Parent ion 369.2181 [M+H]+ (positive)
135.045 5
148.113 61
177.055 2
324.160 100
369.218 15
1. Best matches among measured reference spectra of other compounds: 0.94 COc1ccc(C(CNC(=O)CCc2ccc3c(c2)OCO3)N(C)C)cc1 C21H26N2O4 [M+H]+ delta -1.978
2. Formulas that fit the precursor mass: C15H28N8OS (+0.4 ppm), C22H28N2O3 (+2.3 ppm), C19H32N2O3S (-6.9 ppm); 45 CHNOPSFCl formulas within 10 ppm
3. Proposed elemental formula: C22H28N2O3
4. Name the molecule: 3-(1,3-dioxaindan-5-yl)-N-[2-(dimethylamino)-2-(4-ethylphenyl)ethyl]propanamide
5. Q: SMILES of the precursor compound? CCc1ccc(C(CNC(=O)CCc2ccc3c(c2)OCO3)N(C)C)cc1
6. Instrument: Bruker timsTOF Pro 2
7. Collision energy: 20 eV
8. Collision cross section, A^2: 189.1
